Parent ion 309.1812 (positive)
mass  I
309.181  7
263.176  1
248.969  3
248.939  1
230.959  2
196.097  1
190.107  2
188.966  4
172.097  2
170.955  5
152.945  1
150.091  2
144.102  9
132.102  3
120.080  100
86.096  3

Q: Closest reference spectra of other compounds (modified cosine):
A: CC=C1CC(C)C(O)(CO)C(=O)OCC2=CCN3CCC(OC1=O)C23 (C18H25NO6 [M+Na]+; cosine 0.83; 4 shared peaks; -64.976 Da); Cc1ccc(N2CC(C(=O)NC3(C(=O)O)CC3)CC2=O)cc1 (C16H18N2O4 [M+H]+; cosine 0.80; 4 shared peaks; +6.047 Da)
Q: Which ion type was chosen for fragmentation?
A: [M+H]+
Q: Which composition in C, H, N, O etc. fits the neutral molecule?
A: C16H24N2O4
Q: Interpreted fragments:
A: 144.102 C7H14NO2+, 120.080 C8H10N+
Q: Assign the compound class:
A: Peptidomimetics / Hybrid peptides
Q: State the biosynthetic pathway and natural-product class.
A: Amino acids and Peptides / Small peptides
Q: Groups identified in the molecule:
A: carboxylic acid, amide, alcohol, primary amine, benzene ring
Q: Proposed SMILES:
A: CC(C)CC(NC(=O)C(O)C(N)Cc1ccccc1)C(=O)O
Q: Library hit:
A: Bestatin
Q: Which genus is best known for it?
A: Streptomyces
Q: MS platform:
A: Orbitrap ID-X
Q: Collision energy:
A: 20% (normalized)
